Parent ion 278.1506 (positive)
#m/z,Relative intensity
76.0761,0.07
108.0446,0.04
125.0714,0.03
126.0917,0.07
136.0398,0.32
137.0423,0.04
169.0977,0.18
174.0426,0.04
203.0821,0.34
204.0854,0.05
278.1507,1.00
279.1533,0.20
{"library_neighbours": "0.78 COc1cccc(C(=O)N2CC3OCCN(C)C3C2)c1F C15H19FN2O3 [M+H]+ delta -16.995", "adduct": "[M+H]+", "formula": "C14H19N3O3", "smiles": "N1(C)CCOC2CN(C(=O)c3ocnc3C3CC3)CC21", "instrument": "Bruker timsTOF Pro 2", "collision_energy": "20 eV", "ccs": "161.9"}
